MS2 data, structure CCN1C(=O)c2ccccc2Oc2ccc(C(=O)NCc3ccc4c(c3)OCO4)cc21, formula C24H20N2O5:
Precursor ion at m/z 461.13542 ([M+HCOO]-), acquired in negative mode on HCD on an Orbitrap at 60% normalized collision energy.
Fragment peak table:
DOMINANT (30-100%): [238.08716 [C15H12NO2-] 44.99767 [CHO2-]]
INTERMEDIATE (5-30%): [256.09813 [C15H14NO3-] 212.07190 [C13H10NO2-] 210.05594 [C13H8NO2-] 209.04791 [C13H7NO2-]]
MINOR (0-5%): [182.06130 [C12H8NO-] 181.05339 [C12H7NO-] 176.03537 [C9H6NO3-] 148.04001 [C8H6NO2-] 146.02461 [C8H4NO2-]]
